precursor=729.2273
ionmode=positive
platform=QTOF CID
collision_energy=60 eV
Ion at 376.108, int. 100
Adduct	[2M+Na]+
Neutral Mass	353.1187
Formula	C16H17F2N3O4
Rdbe	9
